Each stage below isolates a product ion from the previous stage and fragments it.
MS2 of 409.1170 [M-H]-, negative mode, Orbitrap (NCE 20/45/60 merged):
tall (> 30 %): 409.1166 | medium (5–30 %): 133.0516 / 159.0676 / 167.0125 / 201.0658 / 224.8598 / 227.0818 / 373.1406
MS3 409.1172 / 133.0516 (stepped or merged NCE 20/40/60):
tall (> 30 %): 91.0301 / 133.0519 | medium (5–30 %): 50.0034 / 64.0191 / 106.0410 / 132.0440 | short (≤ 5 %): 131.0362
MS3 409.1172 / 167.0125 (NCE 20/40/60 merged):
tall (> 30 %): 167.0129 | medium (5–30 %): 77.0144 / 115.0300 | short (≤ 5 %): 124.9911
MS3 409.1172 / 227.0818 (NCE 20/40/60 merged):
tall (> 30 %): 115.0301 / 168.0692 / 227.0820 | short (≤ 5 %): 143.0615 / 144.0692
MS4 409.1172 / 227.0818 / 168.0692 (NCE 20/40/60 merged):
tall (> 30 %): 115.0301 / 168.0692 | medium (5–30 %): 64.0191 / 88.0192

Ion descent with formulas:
C20H18ClN6O2-, minus C14H13ClN2O2 gives C6H5N4-
C20H18ClN6O2-, minus C14H14N2O2 gives C6H4ClN4-
- What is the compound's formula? C20H19ClN6O2
- Putative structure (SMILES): COC(=O)c1ccc2nc(C3CCN(c4ncnc5[nH]cc(Cl)c45)CC3)[nH]c2c1
